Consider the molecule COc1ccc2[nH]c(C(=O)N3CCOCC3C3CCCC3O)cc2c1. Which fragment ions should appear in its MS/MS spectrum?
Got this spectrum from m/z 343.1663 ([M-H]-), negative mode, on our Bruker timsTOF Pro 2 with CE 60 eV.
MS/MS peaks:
130.0299  6
131.0377  100
144.0459  5
146.0609  5
158.0251  4
200.0593  9
218.0689  4
Ion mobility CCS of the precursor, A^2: 185.8
